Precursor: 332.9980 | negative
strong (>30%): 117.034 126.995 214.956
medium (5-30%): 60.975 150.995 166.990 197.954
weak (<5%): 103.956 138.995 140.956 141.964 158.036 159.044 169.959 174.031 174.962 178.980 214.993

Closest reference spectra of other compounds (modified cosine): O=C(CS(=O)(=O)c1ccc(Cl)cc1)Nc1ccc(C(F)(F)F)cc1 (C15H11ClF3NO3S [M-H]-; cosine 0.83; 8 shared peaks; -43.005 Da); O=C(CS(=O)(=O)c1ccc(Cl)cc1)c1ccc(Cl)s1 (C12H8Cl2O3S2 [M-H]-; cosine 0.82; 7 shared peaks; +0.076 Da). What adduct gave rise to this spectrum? [M-H]-. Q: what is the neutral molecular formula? C16H11ClO4S. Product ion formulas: 214.956 C8H4ClO3S-, 197.954 C8H3ClO2S-, 178.980 C8H3O3S-, 117.034 C8H5O-, 60.975 CHOS-. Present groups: sulfone; ketone; benzene ring; furan; aryl chloride. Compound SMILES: O=C(CS(=O)(=O)c1ccc(Cl)cc1)c1cc2ccccc2o1. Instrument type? Orbitrap ID-X. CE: NCE 60.
